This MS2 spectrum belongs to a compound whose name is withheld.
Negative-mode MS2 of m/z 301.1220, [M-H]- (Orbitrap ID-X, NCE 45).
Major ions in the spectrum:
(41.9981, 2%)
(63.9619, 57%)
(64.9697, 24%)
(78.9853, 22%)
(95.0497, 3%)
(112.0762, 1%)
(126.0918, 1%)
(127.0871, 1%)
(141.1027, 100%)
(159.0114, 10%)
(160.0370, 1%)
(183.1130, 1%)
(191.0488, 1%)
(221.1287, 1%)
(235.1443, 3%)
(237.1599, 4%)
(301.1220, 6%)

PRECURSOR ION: C13H21N2O4S-
FORMULA: C13H22N2O4S
RDBE: 4
GROUPS: amide
SMILES: O=C(CC1CCS(=O)(=O)C1)NNC(=O)C1CCCCC1
